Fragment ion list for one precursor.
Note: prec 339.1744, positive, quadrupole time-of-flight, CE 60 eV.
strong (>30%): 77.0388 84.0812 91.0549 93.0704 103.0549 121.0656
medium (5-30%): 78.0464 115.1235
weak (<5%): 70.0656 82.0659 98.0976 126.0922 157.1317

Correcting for [M+H]+, the parent compound comes out at 339.1744 - 1.0073 = 338.1671 Da.
Formula: C17H26N2O3S, +2.1 ppm, RDBE 6 (one of 44 candidates at 10 ppm).
The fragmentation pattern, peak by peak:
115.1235 C6H15N2+, loss of C11H12O3S
103.0549 C8H7+, loss of C9H20N2O3S
93.0704 C7H9+, loss of C10H18N2O3S
91.0549 C7H7+, loss of C10H20N2O3S; benzyl/tropylium
84.0812 C5H10N+, loss of C12H17NO3S
78.0464 C6H6+, loss of C11H21N2O3S
77.0388 C6H5+, loss of C11H22N2O3S; phenyl
Which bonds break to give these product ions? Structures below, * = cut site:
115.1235 *N(C)CC1CCN(*)C1
103.0549 *c1ccc(C(*)C)cc1
84.0812 *CC1CCN(*)C1
78.0464 *c1ccc(*)cc1
Top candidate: 1-[3-({[1-(4-methanesulfonylphenyl)ethyl](methyl)amino}methyl)pyrrolidin-1-yl]ethan-1-one, C17H26N2O3S, SMILES CC(=O)N1CCC(CN(C)C(C)c2ccc(S(C)(=O)=O)cc2)C1
